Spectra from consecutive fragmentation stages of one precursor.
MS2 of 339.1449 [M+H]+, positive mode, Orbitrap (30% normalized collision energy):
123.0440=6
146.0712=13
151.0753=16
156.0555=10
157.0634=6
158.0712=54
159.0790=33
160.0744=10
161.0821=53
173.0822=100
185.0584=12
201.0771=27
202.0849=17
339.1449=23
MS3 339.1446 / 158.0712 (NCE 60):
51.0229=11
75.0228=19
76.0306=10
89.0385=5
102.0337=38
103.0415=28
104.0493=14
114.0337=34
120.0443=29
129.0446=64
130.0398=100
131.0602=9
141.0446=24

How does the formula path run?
C18H19N4O3+, minus C9H11NO3 gives C9H8N3+
Formula: C18H18N4O3
Smiles: CCOc1ccccc1OCC(=O)NN=C1N=C(N)c2ccccc21
